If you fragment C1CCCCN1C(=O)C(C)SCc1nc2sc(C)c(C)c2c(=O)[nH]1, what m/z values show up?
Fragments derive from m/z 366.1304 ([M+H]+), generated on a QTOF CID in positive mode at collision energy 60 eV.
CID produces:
Weak, ≤ 5 %: [84.081 [C5H10N+]	178.032 [C9H8NOS+]]
Medium, 5–30 %: [86.097 [C5H12N+]	138.038 [C7H8NS+]	151.034 [C7H7N2S+]	154.033 [C7H8NOS+]	170.010	181.044 [C8H9N2OS+]	197.021 [C8H9N2S2+]	225.016 [C9H9N2OS2+]]
Strong, > 30 %: [166.033	193.044 [C9H9N2OS+]]
CCS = 186.3
